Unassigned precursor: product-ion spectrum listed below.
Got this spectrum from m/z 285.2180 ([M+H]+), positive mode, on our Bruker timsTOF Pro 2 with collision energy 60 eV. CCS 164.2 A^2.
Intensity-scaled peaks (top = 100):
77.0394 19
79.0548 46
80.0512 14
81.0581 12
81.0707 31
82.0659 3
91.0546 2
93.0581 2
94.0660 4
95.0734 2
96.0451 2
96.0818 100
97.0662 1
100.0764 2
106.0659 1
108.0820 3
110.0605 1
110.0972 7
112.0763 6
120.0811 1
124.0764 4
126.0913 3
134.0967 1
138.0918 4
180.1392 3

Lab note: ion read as [M+H]+, so M = 285.2180 - 1.0073 = 284.2107 Da.
Formula: C15H28N2O3, +2.6 ppm, RDBE 3 (one of 4 candidates at 10 ppm).
Proposed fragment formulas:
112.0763 C6H10NO+, loss of C9H19NO2
110.0972 C7H12N+, loss of C8H17NO3
96.0818 C6H10N+, loss of C9H19NO3
94.0660 C6H8N+, loss of C9H21NO3
81.0707 C6H9+, loss of C9H20N2O3
81.0581 C5H7N+, loss of C10H22NO3
80.0512 C5H6N+, loss of C10H23NO3
79.0548 C6H7+, loss of C9H22N2O3
77.0394 C6H5+, loss of C9H24N2O3
Final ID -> C1CN(CC2(COC)CCC2)CC(O)(CC(=O)NC)C1 | C15H28N2O3
